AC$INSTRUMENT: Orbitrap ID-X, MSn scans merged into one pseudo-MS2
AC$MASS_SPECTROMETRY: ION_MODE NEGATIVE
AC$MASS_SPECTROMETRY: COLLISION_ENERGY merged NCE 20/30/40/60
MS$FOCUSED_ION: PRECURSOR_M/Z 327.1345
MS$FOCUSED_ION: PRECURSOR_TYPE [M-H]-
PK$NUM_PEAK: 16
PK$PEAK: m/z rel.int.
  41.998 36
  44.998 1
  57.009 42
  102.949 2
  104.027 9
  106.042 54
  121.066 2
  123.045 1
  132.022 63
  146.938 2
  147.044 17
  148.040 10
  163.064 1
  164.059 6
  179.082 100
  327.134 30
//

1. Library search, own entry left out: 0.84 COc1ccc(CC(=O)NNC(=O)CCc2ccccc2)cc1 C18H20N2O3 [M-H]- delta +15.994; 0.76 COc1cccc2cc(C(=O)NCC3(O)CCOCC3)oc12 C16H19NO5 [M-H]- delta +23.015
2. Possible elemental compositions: C18H20N2O4 (-1.6 ppm), C12H29N2O2PS2 (+3.0 ppm), C18H23ClF2O (+3.7 ppm); 24 CHNOPSFCl formulas within 5 ppm
3. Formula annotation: C18H20N2O4
4. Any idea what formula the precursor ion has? C18H19N2O4-
5. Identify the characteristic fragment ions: 41.998 = cyanate
6. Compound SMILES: c1cc(OC)ccc1CC(=O)NNC(=O)Cc1ccc(OC)cc1
